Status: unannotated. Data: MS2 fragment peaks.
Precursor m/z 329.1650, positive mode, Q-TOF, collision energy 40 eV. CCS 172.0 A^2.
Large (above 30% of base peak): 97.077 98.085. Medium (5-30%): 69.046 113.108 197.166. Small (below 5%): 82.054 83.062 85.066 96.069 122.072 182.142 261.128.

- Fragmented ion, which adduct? [M+H]+
- Molecular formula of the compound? C14H24N4O3S
- Which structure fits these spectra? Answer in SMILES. CN1CCN(S(=O)(=O)CC2CCCCO2)CC1c1ncc[nH]1
